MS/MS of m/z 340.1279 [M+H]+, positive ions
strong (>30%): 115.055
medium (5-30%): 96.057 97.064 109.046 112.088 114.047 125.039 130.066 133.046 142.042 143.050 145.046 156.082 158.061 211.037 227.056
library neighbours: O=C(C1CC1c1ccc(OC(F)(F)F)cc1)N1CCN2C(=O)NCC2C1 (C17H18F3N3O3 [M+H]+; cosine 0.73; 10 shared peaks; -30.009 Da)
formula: C16H16F3N3O2
fragments: 227.056 C11H8F3NO+, 211.037 C11H6F3O+, 145.046 C7H7F2O+, 125.039 C7H6FO+, 112.088 C5H10N3+
rdbe: 9
smiles: CN(C(=O)C1CC1c1ccc(OC(F)(F)F)cc1)c1ccnn1C
name: N-methyl-N-(1-methyl-1H-pyrazol-5-yl)-2-[4-(trifluoromethoxy)phenyl]cyclopropane-1-carboxamide
instrument: Bruker timsTOF Pro 2
collision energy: 60 eV
